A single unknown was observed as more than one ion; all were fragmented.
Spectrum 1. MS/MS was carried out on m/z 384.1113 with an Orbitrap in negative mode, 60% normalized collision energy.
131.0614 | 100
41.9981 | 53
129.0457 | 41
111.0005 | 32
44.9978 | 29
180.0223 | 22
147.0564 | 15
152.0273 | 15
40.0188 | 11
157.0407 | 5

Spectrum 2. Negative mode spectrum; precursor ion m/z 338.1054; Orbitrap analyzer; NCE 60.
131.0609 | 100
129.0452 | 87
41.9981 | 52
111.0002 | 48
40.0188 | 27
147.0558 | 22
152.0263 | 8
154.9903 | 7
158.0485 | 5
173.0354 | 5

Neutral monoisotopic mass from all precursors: 339.1131 from 384.1113 as [M+HCOO]-; 339.1127 from 338.1054 as [M-H]-.
Formula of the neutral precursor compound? C19H18ClN3O. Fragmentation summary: from the [M-H]- precursor, 131.0609 C8H7N2-, 129.0452 C8H5N2-, 111.0002 C6H4Cl-, 41.9981 CNO-, 40.0188 C2H2N-. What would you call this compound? N-[1-(4-chlorophenyl)cyclobutyl]-2-{1H-pyrrolo[2,3-b]pyridin-3-yl}acetamide. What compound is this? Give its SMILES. O=C(Cc1c[nH]c2ncccc12)NC1(c2ccc(Cl)cc2)CCC1.
